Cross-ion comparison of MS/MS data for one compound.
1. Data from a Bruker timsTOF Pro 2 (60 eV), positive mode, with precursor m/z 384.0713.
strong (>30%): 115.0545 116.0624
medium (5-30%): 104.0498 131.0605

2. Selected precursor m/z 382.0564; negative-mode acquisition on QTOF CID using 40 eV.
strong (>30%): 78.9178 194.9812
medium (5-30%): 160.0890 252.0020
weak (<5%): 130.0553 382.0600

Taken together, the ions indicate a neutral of 383.0640 from 384.0713 as [M+H]+; 383.0637 from 382.0564 as [M-H]-.
Composition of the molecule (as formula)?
C19H18BrN3O
Assigned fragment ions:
from the [M+H]+ precursor, 131.0605 C8H7N2+; 116.0624 C9H8+; 115.0545 C9H7+
Propose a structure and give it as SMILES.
C1CC1(C(=O)N(C)Cc1nc2ccccc2[nH]1)c1ccc(Br)cc1
